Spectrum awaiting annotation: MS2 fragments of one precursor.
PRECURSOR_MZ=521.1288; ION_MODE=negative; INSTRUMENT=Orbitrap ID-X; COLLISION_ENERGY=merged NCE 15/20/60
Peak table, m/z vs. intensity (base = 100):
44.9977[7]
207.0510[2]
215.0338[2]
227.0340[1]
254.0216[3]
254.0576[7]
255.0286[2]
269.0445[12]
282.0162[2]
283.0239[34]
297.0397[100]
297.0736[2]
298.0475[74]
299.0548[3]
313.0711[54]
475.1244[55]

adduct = [M+HCOO]-
neutral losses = CH2O2 (formic acid from the adduct) to 475.1244
formula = C23H24O11
class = Flavonoids
name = linaroside
smiles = COc1ccc(-c2cc(=O)c3c(O)c(OC)c(OC4OC(CO)C(O)C(O)C4O)cc3o2)cc1
